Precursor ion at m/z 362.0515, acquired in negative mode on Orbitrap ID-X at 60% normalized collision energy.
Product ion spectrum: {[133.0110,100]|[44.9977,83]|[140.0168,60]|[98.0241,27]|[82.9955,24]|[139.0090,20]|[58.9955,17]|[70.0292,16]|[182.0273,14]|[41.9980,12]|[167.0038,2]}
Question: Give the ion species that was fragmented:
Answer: [M+HCOO]-
Question: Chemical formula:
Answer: C16H15NO2S2
Question: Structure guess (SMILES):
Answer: CC(O)(CNC(=O)c1ccsc1)c1cc2ccccc2s1
